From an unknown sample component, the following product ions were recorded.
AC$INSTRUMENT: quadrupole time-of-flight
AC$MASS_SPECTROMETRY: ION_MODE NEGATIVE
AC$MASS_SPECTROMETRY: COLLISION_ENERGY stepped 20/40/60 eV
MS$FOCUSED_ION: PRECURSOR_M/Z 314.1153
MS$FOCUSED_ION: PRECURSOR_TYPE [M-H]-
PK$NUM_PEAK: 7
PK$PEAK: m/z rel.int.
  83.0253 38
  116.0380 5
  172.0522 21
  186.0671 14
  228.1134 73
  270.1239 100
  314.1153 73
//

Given [M-H]-, one obtains M = 314.1153 + 1.0073 = 315.1226 Da.
Considering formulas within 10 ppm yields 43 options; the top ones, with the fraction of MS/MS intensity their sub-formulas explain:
C9H17N9O2S 0.0 ppm, 100%
C16H17N3O4 +2.1 ppm, 100%
C14H22NO5P -3.1 ppm, 100%
C10H18N7O3P +5.4 ppm, 100%
C9H14FN9O3 +7.0 ppm, 100%
Tie-break: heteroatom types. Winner C16H17N3O4 (+2.1 ppm, RDBE 10); runner-up C9H17N9O2S needs more element kinds.
Product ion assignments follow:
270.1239 C15H16N3O2-, loss of carbon dioxide (CO2)
228.1134 C13H14N3O-, loss of C3H2O3
186.0671 C10H8N3O-, loss of C6H8O3
172.0522 C9H6N3O-, loss of C7H10O3
116.0380 C7H4N2-, loss of C9H12NO4
83.0253 C3H3N2O-, loss of C13H13NO3
Here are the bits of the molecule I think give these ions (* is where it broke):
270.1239 *C1CCCN(C(=O)c2cccc(-c3noc(C)n3)c2)C1
83.0253 *c1noc(C)n1
Result: 1-[3-(5-methyl-1,2,4-oxadiazol-3-yl)benzoyl]piperidine-3-carboxylic acid | C16H17N3O4 | o1nc(-c2cccc(C(=O)N3CCCC(C(=O)O)C3)c2)nc1C
